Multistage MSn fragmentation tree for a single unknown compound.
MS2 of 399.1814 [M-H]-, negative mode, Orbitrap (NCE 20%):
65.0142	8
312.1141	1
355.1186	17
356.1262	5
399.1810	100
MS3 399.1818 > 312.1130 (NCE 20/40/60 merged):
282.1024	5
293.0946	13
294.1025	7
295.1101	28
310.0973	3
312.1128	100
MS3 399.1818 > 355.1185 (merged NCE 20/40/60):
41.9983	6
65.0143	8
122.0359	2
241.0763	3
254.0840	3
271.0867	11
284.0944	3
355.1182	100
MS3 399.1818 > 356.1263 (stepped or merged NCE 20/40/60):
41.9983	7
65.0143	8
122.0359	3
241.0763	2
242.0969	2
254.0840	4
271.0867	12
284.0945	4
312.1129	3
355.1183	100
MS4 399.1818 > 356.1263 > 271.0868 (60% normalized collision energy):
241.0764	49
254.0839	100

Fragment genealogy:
C24H23N4O2- -(C4H9NO)-> C20H14N3O-
C24H23N4O2- -(C3H8)-> C21H15N4O2-
C24H23N4O2- -(C3H7)-> C21H16N4O2- -(C3H5N2O)-> C18H11N2O-
{"formula": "C24H24N4O2", "smiles": "Cc1[nH]nc2c1C(c1cc(CO)cc(-c3ccccc3)c1)(C(C)C)C(C#N)=C(N)O2", "name": "SHIN1"}
